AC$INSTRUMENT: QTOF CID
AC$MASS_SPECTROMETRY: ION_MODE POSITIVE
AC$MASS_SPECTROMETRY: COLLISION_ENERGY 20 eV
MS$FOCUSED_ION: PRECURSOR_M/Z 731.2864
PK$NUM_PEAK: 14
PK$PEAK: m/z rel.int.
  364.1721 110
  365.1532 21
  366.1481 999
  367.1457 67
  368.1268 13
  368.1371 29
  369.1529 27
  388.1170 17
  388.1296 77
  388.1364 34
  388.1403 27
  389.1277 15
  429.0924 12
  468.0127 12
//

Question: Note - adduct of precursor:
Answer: [2M+H]+
Question: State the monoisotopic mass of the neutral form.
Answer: 365.1409
Question: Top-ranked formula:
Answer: C17H23N3O4S
